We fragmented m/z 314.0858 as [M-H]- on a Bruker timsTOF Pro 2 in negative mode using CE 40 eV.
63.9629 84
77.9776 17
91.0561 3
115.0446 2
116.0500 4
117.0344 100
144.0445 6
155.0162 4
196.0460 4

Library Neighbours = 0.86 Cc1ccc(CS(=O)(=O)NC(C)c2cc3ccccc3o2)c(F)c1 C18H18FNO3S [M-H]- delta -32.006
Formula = C17H17NO3S
Smiles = CC(NS(=O)(=O)Cc1ccccc1)c1cc2ccccc2o1
